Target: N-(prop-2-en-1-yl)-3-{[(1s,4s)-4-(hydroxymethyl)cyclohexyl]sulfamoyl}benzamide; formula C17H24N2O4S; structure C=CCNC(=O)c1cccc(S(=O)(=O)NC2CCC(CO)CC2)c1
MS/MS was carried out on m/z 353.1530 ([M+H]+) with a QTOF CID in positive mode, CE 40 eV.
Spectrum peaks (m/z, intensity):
dominant (over 30%): 184.0068 [C7H6NO3S+]	95.0859 [C7H11+] | intermediate (5 to 30%): 178.1344	168.9956 [C7H5O3S+]	121.0290	117.0704	115.0545	105.0337 [C7H5O+]
CCS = 183.4
